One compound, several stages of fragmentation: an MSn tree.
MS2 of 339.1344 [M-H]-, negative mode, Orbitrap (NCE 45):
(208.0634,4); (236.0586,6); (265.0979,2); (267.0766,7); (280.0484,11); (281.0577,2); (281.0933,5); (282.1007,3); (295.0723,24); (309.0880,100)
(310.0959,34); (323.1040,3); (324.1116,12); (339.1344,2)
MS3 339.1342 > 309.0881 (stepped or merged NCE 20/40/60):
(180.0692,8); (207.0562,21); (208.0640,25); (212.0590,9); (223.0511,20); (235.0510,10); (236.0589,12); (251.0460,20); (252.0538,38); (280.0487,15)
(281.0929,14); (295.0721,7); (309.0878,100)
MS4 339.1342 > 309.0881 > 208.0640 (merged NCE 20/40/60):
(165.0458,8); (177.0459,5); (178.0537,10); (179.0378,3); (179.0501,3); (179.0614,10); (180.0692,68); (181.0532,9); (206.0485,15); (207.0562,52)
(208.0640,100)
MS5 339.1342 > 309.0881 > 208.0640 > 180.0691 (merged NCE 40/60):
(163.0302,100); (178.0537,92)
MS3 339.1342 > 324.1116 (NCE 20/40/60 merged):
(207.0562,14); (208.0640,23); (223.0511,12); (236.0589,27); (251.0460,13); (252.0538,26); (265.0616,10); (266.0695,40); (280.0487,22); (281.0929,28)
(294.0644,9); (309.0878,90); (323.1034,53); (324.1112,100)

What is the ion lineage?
C19H19N2O4- -(C2H6)-> C17H13N2O4-
C19H19N2O4- -(CH3)-> C18H16N2O4-
Best-fit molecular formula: C19H20N2O4. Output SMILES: CCOc1ccc(-c2[nH]ncc2-c2ccc(OC)c(OC)c2)c(O)c1.
